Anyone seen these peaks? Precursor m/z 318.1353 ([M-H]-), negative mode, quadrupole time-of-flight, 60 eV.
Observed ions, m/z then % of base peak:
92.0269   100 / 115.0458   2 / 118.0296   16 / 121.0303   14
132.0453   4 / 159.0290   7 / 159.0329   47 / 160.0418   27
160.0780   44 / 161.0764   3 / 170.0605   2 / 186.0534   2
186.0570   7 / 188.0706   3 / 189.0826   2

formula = C17H21NO5
smiles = O=C(O)C1CCCN1C(=O)c1ccc(OCC2CCCO2)cc1
